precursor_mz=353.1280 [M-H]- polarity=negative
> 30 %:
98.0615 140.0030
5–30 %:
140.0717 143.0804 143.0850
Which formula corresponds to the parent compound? C17H23ClN2O4. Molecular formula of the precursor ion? C17H22ClN2O4-. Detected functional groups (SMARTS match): amide; alcohol; methoxy; benzene ring; piperidine; aryl chloride. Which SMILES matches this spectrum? N1(C(C)=O)CCCC(O)(C(=O)NCCc2ccc(OC)cc2Cl)C1. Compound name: 1-acetyl-N-[2-(2-chloro-4-methoxyphenyl)ethyl]-3-hydroxypiperidine-3-carboxamide. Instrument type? Bruker timsTOF Pro 2. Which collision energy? 60 eV. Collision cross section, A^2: 186.8.
